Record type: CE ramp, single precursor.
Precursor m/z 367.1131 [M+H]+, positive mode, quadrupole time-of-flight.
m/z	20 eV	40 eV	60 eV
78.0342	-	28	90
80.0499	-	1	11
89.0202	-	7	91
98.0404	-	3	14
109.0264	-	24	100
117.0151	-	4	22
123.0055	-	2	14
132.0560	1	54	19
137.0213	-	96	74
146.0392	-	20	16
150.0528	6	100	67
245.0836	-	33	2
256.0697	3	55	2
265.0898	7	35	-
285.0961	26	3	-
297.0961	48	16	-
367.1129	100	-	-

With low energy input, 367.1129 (C15H14F3N6O2+) is the prominent product ion; with high energy input, 109.0264 (C4H4F3+) is.
Fragments: 297.0961 C13H12F3N4O+, 285.0961 C12H12F3N4O+, 265.0898 C12H11F2N4O+, 256.0697 C11H9F3N3O+, 245.0836 C12H10FN4O+, 150.0528 C6H7F3N+, 132.0560 C7H6N3+, 109.0264 C4H4F3+
Formula: C15H13F3N6O2
Smiles: FC(F)(F)C1(c2nc(-c3ccccn3)no2)CCN(Cc2cnon2)C1
